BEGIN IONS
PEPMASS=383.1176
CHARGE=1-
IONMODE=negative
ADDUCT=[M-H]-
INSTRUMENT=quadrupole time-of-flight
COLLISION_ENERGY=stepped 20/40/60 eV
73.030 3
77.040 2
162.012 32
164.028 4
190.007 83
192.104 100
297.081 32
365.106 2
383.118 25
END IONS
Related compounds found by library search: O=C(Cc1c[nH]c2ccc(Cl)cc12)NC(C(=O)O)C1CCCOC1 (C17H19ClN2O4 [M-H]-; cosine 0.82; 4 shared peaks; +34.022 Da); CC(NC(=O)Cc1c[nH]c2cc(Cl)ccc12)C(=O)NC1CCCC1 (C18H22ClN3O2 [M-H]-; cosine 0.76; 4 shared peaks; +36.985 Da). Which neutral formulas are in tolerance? C21H21ClN2O3 (+2.1 ppm), C12H14F2N10O3 (+7.9 ppm), C10H16F4N10S (+8.5 ppm); 136 CHNOPSFCl formulas within 10 ppm. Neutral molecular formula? C21H21ClN2O3. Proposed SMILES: CC(CN(Cc1ccccc1)C(=O)Cc1c[nH]c2cc(Cl)ccc12)C(=O)O.
